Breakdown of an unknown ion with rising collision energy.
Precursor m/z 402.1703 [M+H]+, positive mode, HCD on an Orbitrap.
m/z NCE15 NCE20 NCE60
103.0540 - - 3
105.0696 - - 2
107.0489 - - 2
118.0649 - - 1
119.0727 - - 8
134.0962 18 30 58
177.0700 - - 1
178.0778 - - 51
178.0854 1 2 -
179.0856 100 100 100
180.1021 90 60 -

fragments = 180.1021 C10H14NO2+; 179.0856 C14H11+; 178.0778 C14H10+; 134.0962 C9H12N+
formula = C25H23NO4
class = Amino acids, peptides, and analogues
smiles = CN(C(=O)OCC1c2ccccc2-c2ccccc21)C(Cc1ccccc1)C(=O)O
